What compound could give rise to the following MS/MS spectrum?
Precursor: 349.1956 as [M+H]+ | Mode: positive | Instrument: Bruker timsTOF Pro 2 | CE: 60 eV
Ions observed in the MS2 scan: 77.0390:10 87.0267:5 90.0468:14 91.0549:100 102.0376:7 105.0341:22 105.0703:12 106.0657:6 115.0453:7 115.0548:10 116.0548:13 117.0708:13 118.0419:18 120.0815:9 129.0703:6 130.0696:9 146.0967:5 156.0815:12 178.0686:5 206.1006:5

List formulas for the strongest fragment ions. 118.0419 C8H6O+, 116.0548 C5H10NS+, 105.0341 C7H5O+, 91.0549 C7H7+, 90.0468 C7H6+
Peak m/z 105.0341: C7H5O+
Diagnostic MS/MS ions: 105.0341 = benzoyl; 91.0549 = benzyl/tropylium; 77.0390 = phenyl
Provide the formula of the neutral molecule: C19H28N2O2S
Count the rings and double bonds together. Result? 7
Notes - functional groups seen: amide, alcohol, tertiary amine, thioether, benzene ring, piperidine
Canonical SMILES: O=C(c1ccc(CN2CCC(CO)CC2)cc1)N1CCCSCC1
